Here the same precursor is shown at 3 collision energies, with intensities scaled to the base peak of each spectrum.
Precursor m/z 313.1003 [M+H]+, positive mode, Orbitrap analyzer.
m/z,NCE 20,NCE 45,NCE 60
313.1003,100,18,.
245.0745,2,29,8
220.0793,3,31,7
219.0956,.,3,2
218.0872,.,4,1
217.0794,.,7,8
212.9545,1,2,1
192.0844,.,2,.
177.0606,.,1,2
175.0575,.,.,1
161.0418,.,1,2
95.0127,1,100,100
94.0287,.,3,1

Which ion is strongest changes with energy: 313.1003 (C17H17N2O2S+) at the low end, 95.0127 (C5H3O2+) at the high end.
{"fragments": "245.0745 C13H13N2OS+, 95.0127 C5H3O2+", "formula": "C17H16N2O2S", "smiles": "Cc1ccc(-c2c(C)sc(=NC(=O)c3ccco3)n2C)cc1"}
